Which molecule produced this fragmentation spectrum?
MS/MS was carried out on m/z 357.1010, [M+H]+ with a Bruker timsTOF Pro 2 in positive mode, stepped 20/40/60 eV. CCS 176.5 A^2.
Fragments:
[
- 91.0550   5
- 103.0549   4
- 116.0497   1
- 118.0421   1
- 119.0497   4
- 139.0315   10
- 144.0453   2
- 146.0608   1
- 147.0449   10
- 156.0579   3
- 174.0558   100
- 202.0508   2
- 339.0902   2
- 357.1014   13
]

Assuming [M+H]+, what neutral mass results? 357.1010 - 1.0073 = 356.0937 Da.
Even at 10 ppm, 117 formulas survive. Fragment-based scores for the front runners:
C14H14F2N4O5 +1.4 ppm, 100%
C17H16N4O3S -1.7 ppm, 100%
C19H17ClN2O3 +2.7 ppm, 100%
Product-ion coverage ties C19H17ClN2O3 with C14H14F2N4O5; formula assigned as C19H17ClN2O3 (+2.7 ppm, RDBE 12).
Consistent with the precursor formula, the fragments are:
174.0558 C10H8NO2+, loss of C9H10ClNO
147.0449 C9H7O2+, loss of C10H11ClN2O
139.0315 C8H8Cl+, loss of C11H10N2O3
119.0497 C8H7O+, loss of C11H11ClN2O2
103.0549 C8H7+, loss of C11H11ClN2O3
91.0550 C7H7+, loss of C12H11ClN2O3; benzyl/tropylium
Substructure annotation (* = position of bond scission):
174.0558 *CN1C(=O)c2ccc(C)cc2C1=O
147.0449 *C(=O)c1ccc(C)cc1C(*)=O
139.0315 *CCc1cccc(Cl)c1
103.0549 *CCc1cccc(*)c1
What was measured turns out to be Cc1ccc2c(c1)C(=O)N(CC(=O)NCCc1cccc(Cl)c1)C2=O, i.e. C19H17ClN2O3.
